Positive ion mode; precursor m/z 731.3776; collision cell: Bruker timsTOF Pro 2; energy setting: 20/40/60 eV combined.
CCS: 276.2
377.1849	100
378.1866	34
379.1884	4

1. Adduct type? [2M+Na]+
2. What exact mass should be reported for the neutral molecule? 354.1943
3. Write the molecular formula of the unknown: C21H26N2O3
